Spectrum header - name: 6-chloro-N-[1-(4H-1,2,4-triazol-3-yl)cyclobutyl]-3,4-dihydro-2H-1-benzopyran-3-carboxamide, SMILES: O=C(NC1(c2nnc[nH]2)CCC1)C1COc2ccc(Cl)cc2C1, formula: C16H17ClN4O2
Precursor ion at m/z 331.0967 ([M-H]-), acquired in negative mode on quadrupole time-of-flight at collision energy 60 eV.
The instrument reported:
68.026 (584), 105.033 (30), 109.052 (947), 120.057 (412), 137.083 (92), 153.010 (23), 167.028 (999), 192.021 (82)
CCS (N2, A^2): 182.6
